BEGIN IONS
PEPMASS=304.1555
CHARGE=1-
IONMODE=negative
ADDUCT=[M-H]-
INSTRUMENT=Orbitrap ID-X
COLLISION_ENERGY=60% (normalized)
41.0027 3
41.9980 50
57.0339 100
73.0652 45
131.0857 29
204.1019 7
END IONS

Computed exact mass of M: 305.1627
Which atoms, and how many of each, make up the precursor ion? C17H22NO4-
Base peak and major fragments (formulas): 57.0339 C3H5O-; 41.9980 CNO-; 41.0027 C2HO-
Which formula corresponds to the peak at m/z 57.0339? C3H5O-
Precursor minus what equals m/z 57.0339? C14H17NO3
Diagnostic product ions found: 41.9980 = cyanate
MolecularFormula: C17H23NO4
RDBE: 7
What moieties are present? carboxylic acid, carbamate, benzene ring, pyrrolidine
Which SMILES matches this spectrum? Cc1ccc(C2CN(C(=O)OC(C)(C)C)CC2C(=O)O)cc1
